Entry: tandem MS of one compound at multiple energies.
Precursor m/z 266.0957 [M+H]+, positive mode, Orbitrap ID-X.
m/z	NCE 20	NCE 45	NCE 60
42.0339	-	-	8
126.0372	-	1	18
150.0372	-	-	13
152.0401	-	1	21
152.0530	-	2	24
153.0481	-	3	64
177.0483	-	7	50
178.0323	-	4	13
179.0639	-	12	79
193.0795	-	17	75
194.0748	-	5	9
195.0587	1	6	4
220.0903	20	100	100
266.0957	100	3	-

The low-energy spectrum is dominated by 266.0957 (C12H16N3O2S+), the high-energy spectrum by 220.0903 (C11H14N3S+).
Note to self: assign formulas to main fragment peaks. 220.0903 C11H14N3S+; 179.0639 C9H11N2S+; 177.0483 C9H9N2S+. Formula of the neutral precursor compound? C12H15N3O2S. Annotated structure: Cc1nc(NC(C)C(=O)O)c2c(C)c(C)sc2n1.
